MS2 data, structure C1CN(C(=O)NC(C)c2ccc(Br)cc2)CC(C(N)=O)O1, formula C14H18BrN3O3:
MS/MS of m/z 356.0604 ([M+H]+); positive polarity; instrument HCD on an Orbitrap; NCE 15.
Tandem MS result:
{"mz_values": [129.0653, 174.0868, 182.9799], "intensity_values": [5, 100, 20]}
